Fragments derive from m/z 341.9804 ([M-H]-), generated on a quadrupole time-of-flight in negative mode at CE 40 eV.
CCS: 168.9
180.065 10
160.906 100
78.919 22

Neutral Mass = 342.9878
Formula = C13H14BrNO3S
Name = 3-(3-bromothiophene-2-amido)bicyclo[2.2.1]heptane-2-carboxylic acid
Smiles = O=C(NC1C2CCC(C2)C1C(=O)O)c1sccc1Br
